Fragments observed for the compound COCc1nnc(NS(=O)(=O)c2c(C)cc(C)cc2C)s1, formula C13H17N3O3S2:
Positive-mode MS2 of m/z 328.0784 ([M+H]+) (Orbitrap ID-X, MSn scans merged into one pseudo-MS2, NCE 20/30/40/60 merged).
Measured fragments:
    m/z (Th)        Abund          ion
--------------------------------------
      51.023            9
      65.038           21
      77.038           14        C6H5+
      78.046           10
      79.054            6
      91.054           50
      95.049           12
     103.054            7        C8H7+
     104.062           10        C8H8+
     107.049           26
     109.101            8
     114.012            8     C3H4N3S+
     115.054           23
     117.070           11        C9H9+
     119.085          100       C9H11+
     122.072           23
     137.096           50
     147.091           47
     183.047           27    C9H11O2S+
     328.078           36 C13H18N3O3S2+
